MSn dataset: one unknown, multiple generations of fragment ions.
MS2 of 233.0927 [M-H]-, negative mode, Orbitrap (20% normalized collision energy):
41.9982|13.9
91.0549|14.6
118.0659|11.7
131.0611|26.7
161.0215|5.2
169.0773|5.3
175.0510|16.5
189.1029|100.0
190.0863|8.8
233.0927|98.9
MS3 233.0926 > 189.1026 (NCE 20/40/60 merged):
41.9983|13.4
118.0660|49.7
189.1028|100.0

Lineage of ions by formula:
C12H13N2O3- -(CO2)-> C11H13N2O-
{"formula": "C12H14N2O3", "smiles": "O=C(O)CN1CCC(c2ccccc2)NC1=O"}
